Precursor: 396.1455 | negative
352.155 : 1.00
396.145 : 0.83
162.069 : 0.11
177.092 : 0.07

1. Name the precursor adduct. [M-H]-
2. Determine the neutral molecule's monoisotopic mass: 397.1525
3. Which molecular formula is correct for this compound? C22H23NO6
4. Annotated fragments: 352.155 C21H22NO4-; 177.092 C11H13O2-; 162.069 C10H10O2-
5. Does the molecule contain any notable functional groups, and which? carboxylic acid, amide, methoxy, benzene ring
6. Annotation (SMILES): COc1cc2c(cc1OC)C(CC(=O)O)N(C(=O)c1ccc3c(c1)CCO3)CC2
7. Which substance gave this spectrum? 2-[2-(2,3-dihydro-1-benzofuran-5-carbonyl)-6,7-dimethoxy-1,2,3,4-tetrahydroisoquinolin-1-yl]acetic acid
8. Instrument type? Bruker timsTOF Pro 2
9. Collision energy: 20 eV
10. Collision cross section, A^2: 197.4
